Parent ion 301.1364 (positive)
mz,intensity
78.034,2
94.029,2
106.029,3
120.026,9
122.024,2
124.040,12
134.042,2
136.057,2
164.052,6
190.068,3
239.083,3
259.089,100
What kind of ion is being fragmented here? [M+H]+. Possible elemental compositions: C17H20N2OS (-1.7 ppm), C14H18F2N2O3 (+1.9 ppm), C14H21FN2O2S (-5.5 ppm), C15H25O2PS (-7.2 ppm), C22H17F (-7.7 ppm); 35 CHNOPSFCl formulas within 10 ppm. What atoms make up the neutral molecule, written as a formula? C14H18F2N2O3. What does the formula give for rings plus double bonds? 6. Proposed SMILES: CC(C)Oc1ccc(C(=O)N2CCOCC(F)(F)C2)cn1. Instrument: Bruker timsTOF Pro 2. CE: stepped 20/40/60 eV. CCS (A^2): 169.4.
